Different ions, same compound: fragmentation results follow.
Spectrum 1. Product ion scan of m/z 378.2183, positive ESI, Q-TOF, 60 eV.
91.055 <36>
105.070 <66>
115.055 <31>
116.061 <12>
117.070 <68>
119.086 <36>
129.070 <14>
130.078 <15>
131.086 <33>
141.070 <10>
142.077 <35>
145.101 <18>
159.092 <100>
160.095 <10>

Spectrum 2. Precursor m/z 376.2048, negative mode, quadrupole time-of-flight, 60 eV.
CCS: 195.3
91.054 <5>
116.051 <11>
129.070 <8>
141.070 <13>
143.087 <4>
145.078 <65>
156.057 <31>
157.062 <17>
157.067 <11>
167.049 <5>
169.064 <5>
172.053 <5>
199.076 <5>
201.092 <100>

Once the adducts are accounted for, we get 377.2110 from 378.2183 as [M+H]+, 377.2121 from 376.2048 as [M-H]-.
Molecular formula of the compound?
C23H27N3O2
Give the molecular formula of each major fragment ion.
from the [M+H]+ precursor, 159.092 C10H11N2+, 119.086 C9H11+, 117.070 C9H9+, 105.070 C8H9+, 91.055 C7H7+
Give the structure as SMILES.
c1(C2(C(=O)NCc3nc4cc(C)ccc4n3C)CCOCC2)ccccc1C
Identified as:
N-[(1,5-dimethyl-1H-1,3-benzodiazol-2-yl)methyl]-4-(2-methylphenyl)oxane-4-carboxamide
